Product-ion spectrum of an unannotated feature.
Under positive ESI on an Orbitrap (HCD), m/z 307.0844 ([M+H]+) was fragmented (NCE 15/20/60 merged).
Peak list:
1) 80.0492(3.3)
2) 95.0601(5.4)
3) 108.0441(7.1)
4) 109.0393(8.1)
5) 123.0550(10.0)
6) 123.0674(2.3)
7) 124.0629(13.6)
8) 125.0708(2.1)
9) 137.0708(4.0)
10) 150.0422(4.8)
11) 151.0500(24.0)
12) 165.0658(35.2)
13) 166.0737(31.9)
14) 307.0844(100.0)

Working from [M+H]+: M = 307.0844 - 1.0073 = 306.0771 Da.
Mass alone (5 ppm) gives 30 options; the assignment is C15H15ClN2O3, error 0.0 ppm, RDBE 9.
Annotated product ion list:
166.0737 C8H10N2O2+, loss of C7H6ClO
165.0658 C8H9N2O2+, loss of C7H7ClO
151.0500 C7H7N2O2+, loss of C8H9ClO
124.0629 C6H8N2O+, loss of C9H8ClO2
123.0550 C6H7N2O+, loss of C9H9ClO2
109.0393 C5H5N2O+, loss of C10H11ClO2
108.0441 C6H6NO+, loss of C9H10ClNO2
The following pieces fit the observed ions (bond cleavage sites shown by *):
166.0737 *CC(=O)Nc1ccc(OC)nc1
165.0658 *CC(=O)Nc1ccc(OC)nc1
151.0500 *C(=O)Nc1ccc(OC)nc1
124.0629 *Nc1ccc(OC)nc1
Final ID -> COc1ccc(NC(=O)COc2ccc(Cl)cc2C)cn1 | C15H15ClN2O3
